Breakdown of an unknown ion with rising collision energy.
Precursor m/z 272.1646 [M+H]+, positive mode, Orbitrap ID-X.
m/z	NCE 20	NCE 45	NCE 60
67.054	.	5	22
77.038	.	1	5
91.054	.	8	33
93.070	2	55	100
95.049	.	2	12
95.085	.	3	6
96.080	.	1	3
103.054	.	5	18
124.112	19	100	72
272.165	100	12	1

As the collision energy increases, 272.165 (C17H22NO2+) gives way to 93.070 (C7H9+) as the dominant ion.
Q: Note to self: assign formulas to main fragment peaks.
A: 124.112 C8H14N+, 103.054 C8H7+, 95.049 C6H7O+, 93.070 C7H9+, 91.054 C7H7+, 67.054 C5H7+
Q: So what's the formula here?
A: C17H21NO2
Q: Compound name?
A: Atropamine (Apoatropin)
Q: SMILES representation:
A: C=C(C(=O)OC1CC2CCC(C1)N2C)c1ccccc1
Q: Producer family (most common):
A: Solanaceae
